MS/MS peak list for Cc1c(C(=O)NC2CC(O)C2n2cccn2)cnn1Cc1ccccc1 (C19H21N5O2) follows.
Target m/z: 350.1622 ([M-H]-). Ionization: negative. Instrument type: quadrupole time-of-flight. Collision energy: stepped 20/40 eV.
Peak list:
       Mass  Height [%]  Annotation
    107.061           5     C6H7N2-
    135.056          68
    155.063           9    C10H7N2-
    214.096          49
    224.082          53
    224.089           8
    226.076          22   C11H8N5O-
    332.151         100
